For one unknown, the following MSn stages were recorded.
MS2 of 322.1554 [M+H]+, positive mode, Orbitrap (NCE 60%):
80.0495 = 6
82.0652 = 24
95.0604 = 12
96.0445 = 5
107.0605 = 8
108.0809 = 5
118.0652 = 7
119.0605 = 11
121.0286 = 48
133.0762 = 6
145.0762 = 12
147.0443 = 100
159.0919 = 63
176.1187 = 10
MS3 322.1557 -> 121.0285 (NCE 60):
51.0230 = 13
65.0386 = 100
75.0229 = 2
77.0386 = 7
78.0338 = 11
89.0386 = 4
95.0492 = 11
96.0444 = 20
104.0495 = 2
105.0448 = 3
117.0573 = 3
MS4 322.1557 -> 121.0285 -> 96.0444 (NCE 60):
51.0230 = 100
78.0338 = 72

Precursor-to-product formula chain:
C19H20N3O2+ -(C12H15N3)-> C7H5O2+
1. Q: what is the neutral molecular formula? C19H19N3O2
2. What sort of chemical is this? Diazinanes / Piperazines
3. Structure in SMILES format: O=C(C=CN1CC2CC1CN2c1ccccn1)c1ccccc1O
4. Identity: 1-(2-hydroxyphenyl)-3-[5-(pyridin-2-yl)-2,5-diazabicyclo[2.2.1]heptan-2-yl]prop-2-en-1-one
